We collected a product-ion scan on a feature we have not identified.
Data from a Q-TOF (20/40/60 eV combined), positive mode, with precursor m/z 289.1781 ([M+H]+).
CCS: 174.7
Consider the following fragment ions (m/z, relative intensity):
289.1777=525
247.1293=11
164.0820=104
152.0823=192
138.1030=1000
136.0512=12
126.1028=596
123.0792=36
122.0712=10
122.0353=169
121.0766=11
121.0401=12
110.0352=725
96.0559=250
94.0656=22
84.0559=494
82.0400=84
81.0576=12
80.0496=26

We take [M+H]+, so the intact neutral weighs 289.1781 - 1.0073 = 288.1708 Da.
15 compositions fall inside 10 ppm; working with C14H20N6O (+3.3 ppm; RDBE 8).
Going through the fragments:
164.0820 C8H10N3O+, loss of C6H11N3
152.0823 C7H10N3O+, loss of C7H11N3
138.1030 C7H12N3+, loss of C7H9N3O
126.1028 C6H12N3+, loss of C8H9N3O
122.0353 C5H4N3O+, loss of C9H17N3
110.0352 C4H4N3O+, loss of C10H17N3
96.0559 C4H6N3+, loss of C10H15N3O
84.0559 C3H6N3+, loss of C11H15N3O
82.0400 C3H4N3+, loss of C11H17N3O
Fragment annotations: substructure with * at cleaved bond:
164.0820 *C(=O)Nc1cc(C2CC2C)n[nH]1
152.0823 *C(=O)Nc1ccn(C(C)C)n1
138.1030 *Nc1cc(C2CC2C)n[nH]1
126.1028 *Nc1ccn(C(C)C)n1
Structure: CC1CC1c1cc(NC(=O)Nc2ccn(C(C)C)n2)[nH]n1 (C14H20N6O).
Can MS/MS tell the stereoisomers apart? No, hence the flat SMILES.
